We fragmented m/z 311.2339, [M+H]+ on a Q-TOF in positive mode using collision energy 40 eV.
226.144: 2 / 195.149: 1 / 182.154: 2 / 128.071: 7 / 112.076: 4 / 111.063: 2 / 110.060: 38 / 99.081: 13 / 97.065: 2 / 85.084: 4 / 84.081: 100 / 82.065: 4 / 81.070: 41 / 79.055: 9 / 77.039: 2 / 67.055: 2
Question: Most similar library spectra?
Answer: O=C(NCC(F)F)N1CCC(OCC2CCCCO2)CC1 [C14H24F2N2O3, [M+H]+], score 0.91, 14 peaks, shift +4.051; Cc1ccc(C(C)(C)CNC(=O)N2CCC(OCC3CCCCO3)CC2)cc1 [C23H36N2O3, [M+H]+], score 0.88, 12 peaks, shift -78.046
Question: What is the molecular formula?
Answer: C17H30N2O3
Question: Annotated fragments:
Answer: 110.060 C6H8NO+; 99.081 C6H11O+; 84.081 C5H10N+; 81.070 C6H9+; 79.055 C6H7+
Question: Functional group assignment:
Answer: urea, piperidine
Question: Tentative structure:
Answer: O=C(NCCC1CC1)N1CCC(OCC2CCCCO2)CC1
